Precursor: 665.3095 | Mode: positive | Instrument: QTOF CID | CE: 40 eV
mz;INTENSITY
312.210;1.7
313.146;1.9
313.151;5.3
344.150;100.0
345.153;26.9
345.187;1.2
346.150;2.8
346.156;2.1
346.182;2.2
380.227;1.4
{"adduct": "[2M+Na]+", "formula": "C18H19N5O"}
